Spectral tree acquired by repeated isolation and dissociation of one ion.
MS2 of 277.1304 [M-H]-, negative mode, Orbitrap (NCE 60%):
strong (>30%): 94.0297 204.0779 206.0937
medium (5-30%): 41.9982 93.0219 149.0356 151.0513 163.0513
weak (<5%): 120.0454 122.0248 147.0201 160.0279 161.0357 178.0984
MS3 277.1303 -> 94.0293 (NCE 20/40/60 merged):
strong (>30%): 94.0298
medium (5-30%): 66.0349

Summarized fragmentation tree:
C13H17N4O3- -(C8H13N3O2)-> C5H4NO-
FORMULA	C13H18N4O3
SMILES	CCNC(=O)N1CCN(C(=O)c2cncc(O)c2)CC1
